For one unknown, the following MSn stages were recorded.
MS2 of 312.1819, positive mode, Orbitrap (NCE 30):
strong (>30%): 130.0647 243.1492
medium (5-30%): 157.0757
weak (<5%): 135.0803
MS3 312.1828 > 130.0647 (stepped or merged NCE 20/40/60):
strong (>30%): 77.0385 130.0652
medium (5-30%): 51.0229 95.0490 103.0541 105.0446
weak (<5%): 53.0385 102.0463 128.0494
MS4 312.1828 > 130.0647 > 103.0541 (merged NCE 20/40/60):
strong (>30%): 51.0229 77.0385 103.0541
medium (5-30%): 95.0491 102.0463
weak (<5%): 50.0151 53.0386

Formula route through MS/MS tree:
C17H22N5O+ -(C8H14N4O)-> C9H8N+ -(CHN)-> C8H7+
Ion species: [M+H]+
Elemental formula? C17H21N5O
Best-matching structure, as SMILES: CC(C)C(Cn1ccnn1)NC(=O)Cn1ccc2ccccc21
